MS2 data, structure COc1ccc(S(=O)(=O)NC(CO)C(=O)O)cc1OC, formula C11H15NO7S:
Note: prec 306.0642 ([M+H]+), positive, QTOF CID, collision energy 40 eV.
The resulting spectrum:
66.046	13
70.029	21	C3H4NO+
77.039	67	C6H5+
79.055	14	C6H7+
88.039	92	C3H6NO2+
94.041	44	C6H6O+
109.064	17	C7H9O+
121.028	20	C7H5O2+
122.036	29	C7H6O2+
125.060	16	C7H9O2+
137.060	100	C8H9O2+
153.054	32
Collision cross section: 172.4
